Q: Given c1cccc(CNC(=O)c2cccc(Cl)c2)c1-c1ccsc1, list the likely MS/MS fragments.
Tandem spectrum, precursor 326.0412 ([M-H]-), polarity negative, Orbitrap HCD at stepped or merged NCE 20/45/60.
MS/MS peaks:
41.9980/23
154.0057/24
186.0371/19
214.0323/11
326.0399/100
